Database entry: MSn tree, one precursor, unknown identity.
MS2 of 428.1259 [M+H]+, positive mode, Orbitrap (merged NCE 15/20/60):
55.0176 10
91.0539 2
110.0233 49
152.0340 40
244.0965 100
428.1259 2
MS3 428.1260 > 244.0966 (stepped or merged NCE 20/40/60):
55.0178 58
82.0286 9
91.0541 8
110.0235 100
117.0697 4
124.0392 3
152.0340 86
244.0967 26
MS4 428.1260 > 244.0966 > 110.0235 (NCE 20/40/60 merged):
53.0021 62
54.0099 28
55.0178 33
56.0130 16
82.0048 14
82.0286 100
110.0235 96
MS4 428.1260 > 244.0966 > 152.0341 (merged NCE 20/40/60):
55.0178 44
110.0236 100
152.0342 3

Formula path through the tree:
C23H23ClNO5+ -(C9H9ClO2)-> C14H14NO3+ -(C9H10O)-> C5H4NO2+
C23H23ClNO5+ -(C9H9ClO2)-> C14H14NO3+ -(C7H8)-> C7H6NO3+
FORMULA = C23H22ClNO5
SMILES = CC(OC(=O)CCN1C(=O)C2C3C=CC(C4CC34)C2C1=O)C(=O)c1cccc(Cl)c1
